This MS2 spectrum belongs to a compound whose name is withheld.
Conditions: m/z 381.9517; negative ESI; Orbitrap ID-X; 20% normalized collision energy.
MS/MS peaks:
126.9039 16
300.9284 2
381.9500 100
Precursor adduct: [M-H]-. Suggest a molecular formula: C13H10IN3OS. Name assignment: 2-[4-(4-Iodo-phenyl)-thiazol-2-yl]-5-methyl-2,4-dihydro-pyrazol-3-one. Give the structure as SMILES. CC1=NN(c2nc(-c3ccc(I)cc3)cs2)C(=O)C1.
